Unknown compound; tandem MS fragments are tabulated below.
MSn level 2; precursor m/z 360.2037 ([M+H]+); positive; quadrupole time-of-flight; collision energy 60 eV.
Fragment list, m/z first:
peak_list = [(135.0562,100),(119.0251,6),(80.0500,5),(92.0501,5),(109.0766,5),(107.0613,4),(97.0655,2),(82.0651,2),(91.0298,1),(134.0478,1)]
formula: C18H25N5O3
rdbe: 9
smiles: Cc1ccc(NC(=O)NC(c2nc(C(C)C)no2)C2CCOCC2)cn1
